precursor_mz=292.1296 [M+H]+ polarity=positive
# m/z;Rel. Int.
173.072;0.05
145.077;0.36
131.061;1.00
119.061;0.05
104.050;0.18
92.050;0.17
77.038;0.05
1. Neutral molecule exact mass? 291.1219
2. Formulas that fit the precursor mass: C14H17N3O4 (+1.4 ppm), C17H16F3N (-4.0 ppm), C8H18N7O3P (+5.0 ppm), C14H20ClF2NO (+7.5 ppm), C14H17F4NO (-7.9 ppm); 24 CHNOPSFCl formulas within 10 ppm
3. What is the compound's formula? C14H17N3O4
4. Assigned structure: N(CC(C)(O)C(=O)O)C(=O)CCc1nc2ccccc2[nH]1
5. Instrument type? Bruker timsTOF Pro 2
6. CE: 60 eV
7. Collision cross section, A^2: 168.1
